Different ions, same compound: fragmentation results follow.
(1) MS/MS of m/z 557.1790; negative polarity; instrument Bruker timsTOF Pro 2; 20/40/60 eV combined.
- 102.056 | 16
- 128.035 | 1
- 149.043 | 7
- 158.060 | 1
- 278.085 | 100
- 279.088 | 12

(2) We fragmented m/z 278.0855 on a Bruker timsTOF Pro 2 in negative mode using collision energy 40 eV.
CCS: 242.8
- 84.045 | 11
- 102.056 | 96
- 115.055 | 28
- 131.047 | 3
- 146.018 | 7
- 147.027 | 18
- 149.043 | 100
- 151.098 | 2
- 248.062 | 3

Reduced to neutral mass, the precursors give 279.0931 from 557.1790 as [2M-H]-; 279.0928 from 278.0855 as [M-H]-.
formula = C14H17NO3S
fragments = from the [M-H]- precursor, 149.043 C9H9S-, 147.027 C9H7S-, 115.055 C9H7-, 102.056 C4H8NO2-, 84.045 C4H6NO-
smiles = O=C(O)CCCNC(=O)C1SCCc2ccccc21
